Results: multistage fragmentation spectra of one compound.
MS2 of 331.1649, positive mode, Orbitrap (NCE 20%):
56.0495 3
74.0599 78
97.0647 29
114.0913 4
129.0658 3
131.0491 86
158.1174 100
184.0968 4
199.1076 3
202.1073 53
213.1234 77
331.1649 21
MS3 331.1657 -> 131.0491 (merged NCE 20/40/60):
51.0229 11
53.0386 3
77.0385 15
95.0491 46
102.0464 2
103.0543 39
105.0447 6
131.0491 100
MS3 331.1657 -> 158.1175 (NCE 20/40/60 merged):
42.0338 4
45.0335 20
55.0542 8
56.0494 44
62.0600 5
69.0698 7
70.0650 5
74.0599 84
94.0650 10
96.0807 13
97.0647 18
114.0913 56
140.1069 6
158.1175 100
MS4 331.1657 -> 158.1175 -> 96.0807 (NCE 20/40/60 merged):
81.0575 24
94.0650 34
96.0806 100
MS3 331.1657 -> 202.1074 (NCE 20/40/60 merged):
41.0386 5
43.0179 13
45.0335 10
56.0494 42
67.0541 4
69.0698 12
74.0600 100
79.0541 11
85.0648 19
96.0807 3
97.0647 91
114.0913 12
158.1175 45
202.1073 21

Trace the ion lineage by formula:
C18H23N2O4+ -(C9H16N2O3)-> C9H7O+
C18H23N2O4+ -(C10H7NO2)-> C8H16NO2+ -(C2H6O2)-> C6H10N+
What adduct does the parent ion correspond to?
[M+H]+
From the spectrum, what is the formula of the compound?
C18H22N2O4
SMILES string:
O=C(NCc1coc2ccccc12)N1CCOC2(CCCOC2)C1
